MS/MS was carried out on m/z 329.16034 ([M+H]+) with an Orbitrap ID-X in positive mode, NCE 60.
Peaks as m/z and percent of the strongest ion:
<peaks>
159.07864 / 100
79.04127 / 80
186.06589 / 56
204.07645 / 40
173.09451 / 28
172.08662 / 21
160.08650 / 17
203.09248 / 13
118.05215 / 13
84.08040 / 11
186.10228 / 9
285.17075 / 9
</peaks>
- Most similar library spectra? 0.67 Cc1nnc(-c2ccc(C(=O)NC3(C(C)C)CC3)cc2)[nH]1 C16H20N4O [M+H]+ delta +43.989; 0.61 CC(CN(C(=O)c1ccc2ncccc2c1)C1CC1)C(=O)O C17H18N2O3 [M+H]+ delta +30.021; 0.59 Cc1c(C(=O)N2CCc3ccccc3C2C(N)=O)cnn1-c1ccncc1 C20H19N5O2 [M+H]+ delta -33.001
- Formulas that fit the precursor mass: C15H22F2N4S (-0.8 ppm), C17H20N4O3 (-1.5 ppm), C16H24O7 (+2.6 ppm), C11H26Cl2N6O (-4.4 ppm); 24 CHNOPSFCl formulas within 5 ppm
- So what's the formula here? C17H20N4O3
- Which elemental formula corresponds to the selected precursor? C17H21N4O3+
- Which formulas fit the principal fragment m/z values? 186.06589 C10H8N3O+, 159.07864 C9H9N3+, 79.04127 C5H5N+
- Assigned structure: Cn1nc(-c2ccncc2)cc1C(=O)N1CCCCC1CC(=O)O
